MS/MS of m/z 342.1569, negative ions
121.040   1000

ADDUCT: [M-H]-
FORMULA: C17H21N5O3
FRAGMENTS: 121.040 C6H5N2O-
GROUPS: amide; pyrazole; pyrimidine
SMILES: CC1Cc2c(nn(C)c2C(=O)N2CC(c3nccc(O)n3)C2)C(C)O1
INSTRUMENT: Bruker timsTOF Pro 2
COLLISION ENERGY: 40 eV
CCS: 185.8
